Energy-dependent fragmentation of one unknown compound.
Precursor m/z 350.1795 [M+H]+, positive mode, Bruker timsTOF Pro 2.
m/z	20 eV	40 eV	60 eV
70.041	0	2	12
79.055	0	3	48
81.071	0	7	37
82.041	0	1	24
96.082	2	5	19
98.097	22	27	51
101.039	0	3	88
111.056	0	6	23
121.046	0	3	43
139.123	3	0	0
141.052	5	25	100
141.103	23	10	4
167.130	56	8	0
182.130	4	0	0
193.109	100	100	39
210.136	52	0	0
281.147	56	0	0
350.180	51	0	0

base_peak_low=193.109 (C9H13N4O+); base_peak_high=141.052 (C8H7F2+)
{"fragments": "281.147 C15H19F2N2O+, 210.136 C9H16N5O+, 193.109 C9H13N4O+, 141.103 C7H13N2O+, 141.052 C8H7F2+, 111.056 C5H7N2O+, 98.097 C6H12N+, 96.082 C6H10N+", "formula": "C17H21F2N5O", "smiles": "CC(NC(=O)N1CCCC(Cn2ccnn2)C1)c1cccc(F)c1F", "name": "N-[1-(2,3-difluorophenyl)ethyl]-3-[(1H-1,2,3-triazol-1-yl)methyl]piperidine-1-carboxamide"}
